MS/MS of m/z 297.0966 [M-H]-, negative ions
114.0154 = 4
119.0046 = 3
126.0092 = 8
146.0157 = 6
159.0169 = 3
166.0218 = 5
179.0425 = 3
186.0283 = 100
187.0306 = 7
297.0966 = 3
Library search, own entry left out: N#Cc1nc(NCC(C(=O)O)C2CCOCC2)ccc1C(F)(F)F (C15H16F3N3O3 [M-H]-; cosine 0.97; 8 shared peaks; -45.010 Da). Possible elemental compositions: C11H10N10O (-0.1 ppm), C13H13F3N4O (-0.9 ppm), C11H18N6S2 (+1.5 ppm), C9H20FN4O2PS (+3.4 ppm), C13H18F4OS (+8.1 ppm); 39 CHNOPSFCl formulas within 10 ppm. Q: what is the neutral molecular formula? C13H13F3N4O. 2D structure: c1(NC2CCC(=O)NC2C)ccc(C(F)(F)F)c(C#N)n1. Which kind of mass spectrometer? Bruker timsTOF Pro 2. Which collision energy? 40 eV. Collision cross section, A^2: 187.5.
